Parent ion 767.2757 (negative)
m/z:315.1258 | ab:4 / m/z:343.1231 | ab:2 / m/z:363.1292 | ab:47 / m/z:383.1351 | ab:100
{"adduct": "[2M-H]-", "formula": "C17H19F3N4O3", "instrument": "Bruker timsTOF Pro 2", "collision_energy": "20/40/60 eV combined", "ccs": "267.1"}
